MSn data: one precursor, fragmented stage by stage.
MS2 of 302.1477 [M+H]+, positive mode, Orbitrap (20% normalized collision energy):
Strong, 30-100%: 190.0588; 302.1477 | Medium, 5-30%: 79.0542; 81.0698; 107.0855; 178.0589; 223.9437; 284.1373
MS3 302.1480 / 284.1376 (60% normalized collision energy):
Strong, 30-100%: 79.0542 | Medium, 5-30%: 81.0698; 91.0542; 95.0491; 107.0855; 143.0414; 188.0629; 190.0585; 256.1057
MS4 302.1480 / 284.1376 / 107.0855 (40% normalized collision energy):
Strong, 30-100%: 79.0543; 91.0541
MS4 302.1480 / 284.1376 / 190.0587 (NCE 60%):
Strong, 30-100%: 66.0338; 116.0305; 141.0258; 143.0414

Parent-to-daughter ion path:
C14H19F3N3O+, minus H2O gives C14H17F3N3+, minus C6H6F3N3 gives C8H11+
C14H19F3N3O+, minus H2O gives C14H17F3N3+, minus C7H10 gives C7H7F3N3+
1. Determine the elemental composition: C14H18F3N3O
2. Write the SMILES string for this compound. Cc1cc(C(F)(F)F)nc(N2CCCC23CCOCC3)n1
